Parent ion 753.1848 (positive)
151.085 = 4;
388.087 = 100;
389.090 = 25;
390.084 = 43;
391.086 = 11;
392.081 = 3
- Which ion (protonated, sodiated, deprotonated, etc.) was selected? [2M+Na]+
- State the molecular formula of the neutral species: C17H20ClN3O2S
- Assign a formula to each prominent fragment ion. 151.085 C6H12N2NaO+
- 2D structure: Cc1c(CNC(=O)N2CCC(CC(N)=O)C2)sc2ccc(Cl)cc12
- Instrument: Bruker timsTOF Pro 2
- Collision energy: stepped 20/40/60 eV
- Collision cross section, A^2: 255.0
